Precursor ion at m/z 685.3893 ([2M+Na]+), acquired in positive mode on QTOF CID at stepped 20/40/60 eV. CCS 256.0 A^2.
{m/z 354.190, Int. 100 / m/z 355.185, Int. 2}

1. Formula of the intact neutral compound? C17H25N5O2
